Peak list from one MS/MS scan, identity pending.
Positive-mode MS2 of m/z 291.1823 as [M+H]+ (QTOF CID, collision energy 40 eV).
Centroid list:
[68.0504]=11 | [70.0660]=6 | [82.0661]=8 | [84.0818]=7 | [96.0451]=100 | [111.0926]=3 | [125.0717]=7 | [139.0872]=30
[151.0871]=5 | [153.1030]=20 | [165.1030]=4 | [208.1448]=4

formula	C15H22N4O2
smiles	Cc1cc(CN2CCCN(Cc3cc(C)no3)CC2)on1
